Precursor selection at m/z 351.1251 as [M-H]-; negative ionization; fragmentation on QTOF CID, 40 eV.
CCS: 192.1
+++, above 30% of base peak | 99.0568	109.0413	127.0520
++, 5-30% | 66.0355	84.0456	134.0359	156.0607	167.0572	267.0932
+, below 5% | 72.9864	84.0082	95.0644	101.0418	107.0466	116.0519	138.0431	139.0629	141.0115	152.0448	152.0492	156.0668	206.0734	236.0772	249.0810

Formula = C14H20N6O3S
Smiles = CCCCc1nnc(NC(=O)N2CC(O)CC2c2nc(C)no2)s1
Name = (2R,4S)-N-(5-butyl-1,3,4-thiadiazol-2-yl)-4-hydroxy-2-(3-methyl-1,2,4-oxadiazol-5-yl)pyrrolidine-1-carboxamide
